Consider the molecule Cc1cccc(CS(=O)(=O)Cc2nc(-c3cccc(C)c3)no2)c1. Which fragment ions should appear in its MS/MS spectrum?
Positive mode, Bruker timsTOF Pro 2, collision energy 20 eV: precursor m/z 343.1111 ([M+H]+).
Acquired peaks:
mz,intensity,formula
105.070,100,C8H9+
119.086,19,
121.066,5,
133.076,33,C8H9N2+
146.060,3,
147.082,3,
162.092,5,
279.150,4,
